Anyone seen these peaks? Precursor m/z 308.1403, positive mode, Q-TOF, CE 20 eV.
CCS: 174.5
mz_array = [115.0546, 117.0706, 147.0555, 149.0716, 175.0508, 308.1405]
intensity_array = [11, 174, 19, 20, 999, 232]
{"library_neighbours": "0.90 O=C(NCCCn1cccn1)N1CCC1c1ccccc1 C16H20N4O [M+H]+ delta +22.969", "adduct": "[M+H]+", "formula": "C18H17N3O2", "fragments": "175.0508 C9H7N2O2+, 117.0706 C9H9+", "groups": "amide, benzene ring, imidazole", "name": "N-({bicyclo[4.2.0]octa-1,3,5-trien-7-yl}methyl)-3-methyl-2-oxo-2,3-dihydro-1H-1,3-benzodiazole-5-carboxamide", "smiles": "Cn1c(=O)[nH]c2ccc(C(=O)NCC3Cc4ccccc43)cc21"}
